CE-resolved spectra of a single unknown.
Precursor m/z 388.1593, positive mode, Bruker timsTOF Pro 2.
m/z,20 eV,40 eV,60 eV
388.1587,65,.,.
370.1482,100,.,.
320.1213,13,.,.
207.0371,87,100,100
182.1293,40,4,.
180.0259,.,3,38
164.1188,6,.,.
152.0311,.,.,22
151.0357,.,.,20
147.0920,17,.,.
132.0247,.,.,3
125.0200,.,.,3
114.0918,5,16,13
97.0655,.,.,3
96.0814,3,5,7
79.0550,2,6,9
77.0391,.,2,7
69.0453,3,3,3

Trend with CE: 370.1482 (C19H18F2N5O+) dominant early, 207.0371 (C10H5F2N2O+) dominant late.
1. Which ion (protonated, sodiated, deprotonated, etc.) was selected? [M+H]+
2. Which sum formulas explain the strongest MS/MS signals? 370.1482 C19H18F2N5O+, 320.1213 C16H16F2N3O2+, 207.0371 C10H5F2N2O+, 182.1293 C9H16N3O+, 147.0920 C9H11N2+, 114.0918 C6H12NO+
3. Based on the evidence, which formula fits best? C19H19F2N5O2
4. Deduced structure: O=C(NC1CC(Cn2cccn2)CC1O)c1c[nH]nc1-c1c(F)cccc1F
